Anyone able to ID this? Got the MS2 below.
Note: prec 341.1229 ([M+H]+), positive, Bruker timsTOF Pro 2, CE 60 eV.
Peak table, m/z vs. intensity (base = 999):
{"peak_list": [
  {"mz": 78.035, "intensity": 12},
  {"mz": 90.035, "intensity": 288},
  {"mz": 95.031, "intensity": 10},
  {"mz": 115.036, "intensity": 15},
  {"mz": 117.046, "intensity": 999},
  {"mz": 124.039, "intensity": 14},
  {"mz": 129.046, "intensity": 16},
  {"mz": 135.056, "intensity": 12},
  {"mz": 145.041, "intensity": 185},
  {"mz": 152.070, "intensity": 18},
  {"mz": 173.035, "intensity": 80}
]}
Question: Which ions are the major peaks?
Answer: 173.035 C9H5N2O2+
Question: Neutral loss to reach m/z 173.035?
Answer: C6H11F3N2
Question: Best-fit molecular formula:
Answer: C15H15F3N4O2
Question: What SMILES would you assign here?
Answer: FC(F)(F)C1CCC(N)CN1C(=O)c1coc(-c2cccnc2)n1
